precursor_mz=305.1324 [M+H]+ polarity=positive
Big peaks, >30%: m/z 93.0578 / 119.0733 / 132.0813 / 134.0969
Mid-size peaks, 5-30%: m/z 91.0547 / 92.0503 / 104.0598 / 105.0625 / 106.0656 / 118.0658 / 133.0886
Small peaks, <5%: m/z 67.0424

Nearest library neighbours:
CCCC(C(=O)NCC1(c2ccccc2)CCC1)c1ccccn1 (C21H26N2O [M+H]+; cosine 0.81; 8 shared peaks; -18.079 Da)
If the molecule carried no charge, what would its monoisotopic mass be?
304.1245
Deduce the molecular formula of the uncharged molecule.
C16H20N2O2S
Major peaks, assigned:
134.0969 C9H12N+, 132.0813 C9H10N+, 93.0578 C6H7N+
Note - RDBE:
8
Give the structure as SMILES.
c1cc(C)c(S(=O)(=O)N(C)c2ccc(C(C)C)cc2)cn1
Instrument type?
Bruker timsTOF Pro 2
CE:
60 eV
CCS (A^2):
173.8
